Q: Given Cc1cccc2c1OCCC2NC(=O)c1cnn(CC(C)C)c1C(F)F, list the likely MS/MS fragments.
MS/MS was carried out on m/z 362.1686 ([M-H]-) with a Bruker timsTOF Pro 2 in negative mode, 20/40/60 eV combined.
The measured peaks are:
106.0659=7 [C7H8N-] 132.0453=9 [C8H6NO-] 133.0774=11 [C8H9N2-] 138.0102=11 [C5HFN3O-] 173.0889=38 [C8H11F2N2-] 294.1224=5 [C17H16N3O2-] 334.1378=21 [C17H18F2N3O2-] 362.1677=100 [C19H22F2N3O2-]
Ion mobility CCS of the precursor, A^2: 202.2
